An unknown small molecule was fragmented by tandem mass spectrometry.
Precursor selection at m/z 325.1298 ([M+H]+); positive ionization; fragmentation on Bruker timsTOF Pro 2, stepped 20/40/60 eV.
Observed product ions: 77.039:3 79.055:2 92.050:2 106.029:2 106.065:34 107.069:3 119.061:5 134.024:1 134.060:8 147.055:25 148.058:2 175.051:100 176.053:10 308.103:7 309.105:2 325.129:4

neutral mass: 324.1222
precursor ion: C17H17N4O3+
fragments: 308.103 C17H14N3O3+, 175.051 C9H7N2O2+, 147.055 C8H7N2O+, 134.060 C8H8NO+, 106.065 C7H8N+
neutral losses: H3N (ammonia) to 308.103
diagnostic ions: 77.039 = phenyl
formula: C17H16N4O3
rdbe: 12
groups: amide; benzene ring; furan; pyrazole
smiles: Cn1cc(C(=O)NCc2ccc(C(N)=O)cc2)c(-c2ccoc2)n1
